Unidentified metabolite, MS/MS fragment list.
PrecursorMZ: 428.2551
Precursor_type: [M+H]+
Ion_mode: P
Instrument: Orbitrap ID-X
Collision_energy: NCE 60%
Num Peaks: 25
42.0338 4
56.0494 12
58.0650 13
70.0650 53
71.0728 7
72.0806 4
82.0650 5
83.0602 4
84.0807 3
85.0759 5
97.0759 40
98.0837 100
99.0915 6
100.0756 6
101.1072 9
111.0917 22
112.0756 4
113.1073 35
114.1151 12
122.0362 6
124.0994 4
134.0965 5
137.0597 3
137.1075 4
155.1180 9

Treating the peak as [M+H]+ leaves a neutral of 428.2551 - 1.0073 = 427.2478 Da.
Mass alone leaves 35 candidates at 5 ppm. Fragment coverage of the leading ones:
C17H33N9O2S +0.1 ppm, 100%
C21H34FN3O5 -1.0 ppm, 100%
C24H33N3O4 +1.7 ppm, 100%
Equal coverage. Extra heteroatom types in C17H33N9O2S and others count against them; C24H33N3O4 stands (+1.7 ppm, RDBE 10).
Breaking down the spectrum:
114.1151 C6H14N2+, loss of C18H20NO4
113.1073 C6H13N2+, loss of C18H21NO4
111.0917 C6H11N2+, loss of C18H23NO4
98.0837 C5H10N2+, loss of C19H24NO4
97.0759 C5H9N2+, loss of C19H25NO4
70.0650 C4H8N+, loss of C20H26N2O4
58.0650 C3H8N+, loss of C21H26N2O4
Fragment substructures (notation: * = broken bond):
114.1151 *CN1CCN(C*)CC1
113.1073 *CN1CCN(C*)CC1
111.0917 *CN1CCN(C*)CC1
Matched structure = ranolazine, C24H33N3O4, C(Oc1ccccc1OC)C(O)CN1CCN(CC(=O)Nc2c(C)cccc2C)CC1
Note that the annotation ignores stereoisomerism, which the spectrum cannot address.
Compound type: Anisoles
